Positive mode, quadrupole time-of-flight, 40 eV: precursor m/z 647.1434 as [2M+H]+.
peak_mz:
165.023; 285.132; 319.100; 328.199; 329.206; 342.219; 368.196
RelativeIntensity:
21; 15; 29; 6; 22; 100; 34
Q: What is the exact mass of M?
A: 323.0673
Q: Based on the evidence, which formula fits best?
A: C14H14ClN3O4
